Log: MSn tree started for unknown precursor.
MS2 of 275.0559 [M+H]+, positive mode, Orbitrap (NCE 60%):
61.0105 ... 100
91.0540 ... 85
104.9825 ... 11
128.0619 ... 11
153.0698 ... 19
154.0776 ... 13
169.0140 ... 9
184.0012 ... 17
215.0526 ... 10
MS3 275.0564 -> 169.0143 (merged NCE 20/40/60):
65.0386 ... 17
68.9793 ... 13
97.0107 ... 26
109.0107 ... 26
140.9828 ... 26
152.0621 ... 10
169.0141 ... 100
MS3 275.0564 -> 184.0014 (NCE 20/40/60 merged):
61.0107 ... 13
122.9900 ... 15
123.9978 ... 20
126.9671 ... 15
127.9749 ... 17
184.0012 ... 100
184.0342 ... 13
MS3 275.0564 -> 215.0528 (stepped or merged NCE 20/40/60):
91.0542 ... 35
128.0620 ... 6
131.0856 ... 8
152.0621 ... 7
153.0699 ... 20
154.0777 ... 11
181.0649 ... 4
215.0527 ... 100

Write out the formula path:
C15H15OS2+ -(C7H6O)-> C8H9S2+
C15H15OS2+ -(C7H7)-> C8H8OS2+
C15H15OS2+ -(C2H4S)-> C13H11OS+
Predicted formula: C15H14OS2. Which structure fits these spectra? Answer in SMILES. O=C1C(=Cc2ccccc2)CCC1=C1SCCS1.
